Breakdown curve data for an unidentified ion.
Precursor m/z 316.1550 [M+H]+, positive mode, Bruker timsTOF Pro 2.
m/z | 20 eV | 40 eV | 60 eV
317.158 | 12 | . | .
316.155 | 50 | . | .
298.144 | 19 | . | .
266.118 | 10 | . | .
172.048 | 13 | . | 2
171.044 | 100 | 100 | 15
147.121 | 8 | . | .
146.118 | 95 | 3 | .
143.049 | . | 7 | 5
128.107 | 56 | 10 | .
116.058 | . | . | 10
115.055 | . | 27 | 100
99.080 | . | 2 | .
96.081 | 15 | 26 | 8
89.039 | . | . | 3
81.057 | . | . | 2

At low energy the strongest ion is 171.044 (C11H7O2+), but at high energy 115.055 (C9H7+) outgrows it.
- Interpreted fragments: 298.144 C18H20NO3+; 266.118 C17H16NO2+; 171.044 C11H7O2+; 146.118 C7H16NO2+; 128.107 C7H14NO+; 115.055 C9H7+; 96.081 C6H10N+
- Elemental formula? C18H21NO4
- Inferred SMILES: COCC1(O)CCN(C(=O)c2cc3ccccc3cc2O)CC1
- Identity: 1-(3-hydroxynaphthalene-2-carbonyl)-4-(methoxymethyl)piperidin-4-ol
